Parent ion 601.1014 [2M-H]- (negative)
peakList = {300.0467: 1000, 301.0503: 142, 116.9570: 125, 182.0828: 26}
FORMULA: C13H16ClNO3S
PRECURSOR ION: C26H31Cl2N2O6S2-
FRAGMENTS: 300.0467 C13H15ClNO3S-, 116.9570 C4H2ClS-
SMILES: O=C(O)CCC1CCCN(C(=O)c2sccc2Cl)C1
INSTRUMENT: Bruker timsTOF Pro 2
COLLISION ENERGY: stepped 20/40/60 eV
CCS: 229.3
